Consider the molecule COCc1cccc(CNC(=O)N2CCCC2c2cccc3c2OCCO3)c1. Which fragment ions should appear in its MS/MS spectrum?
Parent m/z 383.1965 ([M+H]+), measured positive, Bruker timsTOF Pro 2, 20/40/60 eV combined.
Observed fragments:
30-100%:
146.061; 189.092; 351.171; 383.198
5-30%:
70.066; 91.055; 105.071; 115.055; 120.082; 149.061; 174.069; 187.077; 188.084; 206.119; 291.139; 308.165; 334.145
0-5%:
103.055; 117.071; 175.076
